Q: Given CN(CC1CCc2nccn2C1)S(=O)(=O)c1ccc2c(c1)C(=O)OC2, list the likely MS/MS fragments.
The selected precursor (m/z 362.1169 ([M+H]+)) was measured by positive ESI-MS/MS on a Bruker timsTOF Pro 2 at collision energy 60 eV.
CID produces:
strong (>30%): 121.0765 [C7H9N2+]
medium (5-30%): 81.0451 [C4H5N2+] 82.0531 [C4H6N2+] 95.0608 [C5H7N2+] 107.0610 [C6H7N2+]
weak (<5%): 135.0919 [C8H11N2+] 150.1032 [C8H12N3+] 164.1186 [C9H14N3+]
